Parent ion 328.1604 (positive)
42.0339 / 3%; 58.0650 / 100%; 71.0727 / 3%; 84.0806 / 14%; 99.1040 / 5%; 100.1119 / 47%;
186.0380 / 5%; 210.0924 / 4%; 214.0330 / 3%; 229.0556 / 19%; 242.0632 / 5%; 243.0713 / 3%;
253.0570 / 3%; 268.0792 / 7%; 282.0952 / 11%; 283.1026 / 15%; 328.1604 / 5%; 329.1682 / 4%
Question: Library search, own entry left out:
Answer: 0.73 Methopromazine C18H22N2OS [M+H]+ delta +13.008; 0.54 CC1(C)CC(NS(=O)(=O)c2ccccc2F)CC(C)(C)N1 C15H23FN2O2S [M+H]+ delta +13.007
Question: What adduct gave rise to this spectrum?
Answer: [M]+
Question: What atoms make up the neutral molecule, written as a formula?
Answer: C19H24N2OS
Question: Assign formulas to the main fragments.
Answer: 283.1026 C17H17NOS+, 229.0556 C13H11NOS+, 100.1119 C6H14N+, 84.0806 C5H10N+, 58.0650 C3H8N+
Question: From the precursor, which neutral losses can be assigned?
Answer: C2H7N (dimethylamine or ethylamine) to 283.1026
Question: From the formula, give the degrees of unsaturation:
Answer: 9
Question: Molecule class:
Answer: Organoheterocyclic compounds > Benzothiazines > Phenothiazines
Question: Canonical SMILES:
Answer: COc1ccc2c(c1)N(CC(C)CN(C)C)c1ccccc1S2
Question: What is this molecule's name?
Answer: Levomepromazine
Question: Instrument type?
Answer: Orbitrap ID-X
Question: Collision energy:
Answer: merged NCE 20/30/60
